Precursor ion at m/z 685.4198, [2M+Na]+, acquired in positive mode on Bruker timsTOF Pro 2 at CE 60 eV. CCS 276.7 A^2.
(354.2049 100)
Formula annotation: C20H29NO3
